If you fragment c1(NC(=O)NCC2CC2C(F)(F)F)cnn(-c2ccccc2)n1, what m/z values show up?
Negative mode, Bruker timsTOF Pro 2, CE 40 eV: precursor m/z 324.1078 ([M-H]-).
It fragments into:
peak_list <- data.frame(moz = c(132.0569, 159.0679, 104.0505, 77.0399, 131.0489),
  intensity = c(999, 154, 131, 43, 32))
CCS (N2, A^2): 176.7
